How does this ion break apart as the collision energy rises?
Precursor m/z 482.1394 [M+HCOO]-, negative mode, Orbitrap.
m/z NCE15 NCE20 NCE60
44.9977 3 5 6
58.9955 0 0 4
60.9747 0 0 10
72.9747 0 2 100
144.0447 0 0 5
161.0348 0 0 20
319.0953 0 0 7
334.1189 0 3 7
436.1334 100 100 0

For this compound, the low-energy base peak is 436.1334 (C23H22N3O4S-) and the high-energy base peak is 72.9747 (C2HOS-).
Peak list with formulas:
436.1334 C23H22N3O4S-; 72.9747 C2HOS-
Formula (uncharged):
C23H23N3O4S
Title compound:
N-(4-{[2-(5-METHOXY-1H-INDOL-3-YL)ETHYL]CARBAMOYL}PHENYL)-5,6-DIHYDRO-1,4-OXATHIINE-2-CARBOXAMIDE
What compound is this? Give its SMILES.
c1cc(C(=O)NCCc2c[nH]c3ccc(OC)cc23)ccc1NC(=O)C1=CSCCO1
